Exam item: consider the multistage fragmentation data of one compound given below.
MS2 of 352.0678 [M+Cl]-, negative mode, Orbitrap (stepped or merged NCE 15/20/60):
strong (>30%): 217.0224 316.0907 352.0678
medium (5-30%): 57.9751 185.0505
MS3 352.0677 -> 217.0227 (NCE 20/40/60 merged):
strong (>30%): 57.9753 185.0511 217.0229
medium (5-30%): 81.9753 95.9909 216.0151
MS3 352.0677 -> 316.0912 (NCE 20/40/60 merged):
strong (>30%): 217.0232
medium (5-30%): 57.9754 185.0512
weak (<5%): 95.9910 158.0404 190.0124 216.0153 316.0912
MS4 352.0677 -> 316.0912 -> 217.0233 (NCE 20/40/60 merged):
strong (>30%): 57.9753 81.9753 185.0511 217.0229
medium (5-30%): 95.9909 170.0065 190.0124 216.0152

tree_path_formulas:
C16H16ClFN3OS- -(ClH)-> C16H15FN3OS- -(C5H9NO)-> C11H6FN2S-
Q: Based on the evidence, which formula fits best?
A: C16H16FN3OS
Q: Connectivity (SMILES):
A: CC(C)(C)NC(=O)c1csc2nc(-c3ccc(F)cc3)cn12
